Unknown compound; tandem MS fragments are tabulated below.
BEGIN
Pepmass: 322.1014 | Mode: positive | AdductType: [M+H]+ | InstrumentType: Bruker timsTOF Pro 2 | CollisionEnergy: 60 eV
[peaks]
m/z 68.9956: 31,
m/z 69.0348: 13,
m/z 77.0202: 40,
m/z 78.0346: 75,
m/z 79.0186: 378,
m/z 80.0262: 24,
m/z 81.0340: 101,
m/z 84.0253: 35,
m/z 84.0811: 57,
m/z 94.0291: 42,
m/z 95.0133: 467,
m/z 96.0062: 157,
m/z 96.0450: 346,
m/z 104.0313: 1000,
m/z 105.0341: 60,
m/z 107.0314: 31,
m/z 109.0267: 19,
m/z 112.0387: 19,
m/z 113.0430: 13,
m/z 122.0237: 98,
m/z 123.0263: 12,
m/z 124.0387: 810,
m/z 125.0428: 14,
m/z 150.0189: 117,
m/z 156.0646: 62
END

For [M+H]+ the neutral molecule weighs 322.1014 - 1.0073 = 321.0941.
Of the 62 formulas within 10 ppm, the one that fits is C12H14F3N3O4 (+1.5 ppm, RDBE 6).
Subformula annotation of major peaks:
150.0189 C7H4NO3+, loss of C5H11F3N2O
124.0387 C6H6NO2+, loss of C6H9F3N2O2
122.0237 C6H4NO2+, loss of C6H11F3N2O2
104.0313 C4H4F2N+, loss of C8H11FN2O4
96.0450 C5H6NO+, loss of C7H9F3N2O3
94.0291 C5H4NO+, loss of C7H11F3N2O3
81.0340 C5H5O+, loss of C7H10F3N3O3
The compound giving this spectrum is N-[(5-carbamoylfuran-2-yl)methyl]-3-methoxy-3-(trifluoromethyl)azetidine-1-carboxamide, C12H14F3N3O4, SMILES COC1(C(F)(F)F)CN(C(=O)NCc2ccc(C(N)=O)o2)C1.
